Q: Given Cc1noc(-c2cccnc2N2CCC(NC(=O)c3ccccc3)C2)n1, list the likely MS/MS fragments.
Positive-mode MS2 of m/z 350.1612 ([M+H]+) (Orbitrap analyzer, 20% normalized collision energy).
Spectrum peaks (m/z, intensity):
Ion m/z, INTENSITY
105.0334, 0.08
173.0711, 0.04
174.0912, 0.03
189.0770, 0.08
229.1084, 0.10
247.1189, 0.06
350.1608, 1.00
